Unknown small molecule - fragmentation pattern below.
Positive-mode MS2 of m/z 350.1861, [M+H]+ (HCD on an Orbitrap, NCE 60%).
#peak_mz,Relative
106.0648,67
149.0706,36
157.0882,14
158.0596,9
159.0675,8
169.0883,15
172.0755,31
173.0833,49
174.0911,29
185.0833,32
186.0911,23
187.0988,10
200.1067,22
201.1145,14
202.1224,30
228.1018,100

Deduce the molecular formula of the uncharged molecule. C21H23N3O2. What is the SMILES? CCn1cc(-c2ccc(OC)cc2)cc1C(=O)NC(C)c1cccnc1. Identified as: 1-ETHYL-4-(4-METHOXYPHENYL)-N-[1-(PYRIDIN-3-YL)ETHYL]-1H-PYRROLE-2-CARBOXAMIDE.
